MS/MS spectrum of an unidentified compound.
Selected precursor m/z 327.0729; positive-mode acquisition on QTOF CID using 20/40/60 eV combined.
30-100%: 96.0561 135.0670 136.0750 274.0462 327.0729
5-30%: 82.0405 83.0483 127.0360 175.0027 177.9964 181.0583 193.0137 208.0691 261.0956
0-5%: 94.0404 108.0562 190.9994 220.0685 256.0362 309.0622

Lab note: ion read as [M+H]+, so M = 327.0729 - 1.0073 = 326.0656 Da.
Taking C13H12F2N4O2S from the 92 candidates at 10 ppm (+2.2 ppm error, RDBE 9).
Peak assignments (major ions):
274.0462 C10H10F2N3O2S+, loss of C3H3N
193.0137 C7H7F2O2S+, loss of C6H6N4
175.0027 C7H5F2OS+, loss of C6H8N4O
135.0670 C6H7N4+, loss of C7H6F2O2S
127.0360 C7H5F2+, loss of C6H8N4O2S
96.0561 C4H6N3+, loss of C9H7F2NO2S
94.0404 C4H4N3+, loss of C9H9F2NO2S
82.0405 C3H4N3+, loss of C10H9F2NO2S
Substructure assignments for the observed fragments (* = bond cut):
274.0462 *n1ccc(NS(=O)(=O)c2cc(F)c(C)cc2F)n1
193.0137 *S(=O)(=O)c1cc(F)c(C)cc1F
135.0670 *Nc1ccn(CCC#N)n1
127.0360 *c1cc(F)c(C)cc1F
So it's c1cc(NS(=O)(=O)c2cc(F)c(C)cc2F)nn1CCC#N, which fits C13H12F2N4O2S.
